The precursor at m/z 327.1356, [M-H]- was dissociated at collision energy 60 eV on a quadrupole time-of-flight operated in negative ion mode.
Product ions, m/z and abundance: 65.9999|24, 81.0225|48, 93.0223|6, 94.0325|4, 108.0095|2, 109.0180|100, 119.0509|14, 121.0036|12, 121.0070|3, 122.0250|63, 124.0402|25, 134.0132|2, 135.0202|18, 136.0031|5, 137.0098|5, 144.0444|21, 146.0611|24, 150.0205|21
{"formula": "C18H20N2O4", "groups": "amide, methoxy, benzene ring, pyridine", "smiles": "CCOc1ccc(C2CC2NC(=O)c2c[nH]c(=O)cc2OC)cc1", "name": "N-[(1R,2S)-2-(4-ethoxyphenyl)cyclopropyl]-4-methoxy-6-oxo-1,6-dihydropyridine-3-carboxamide"}
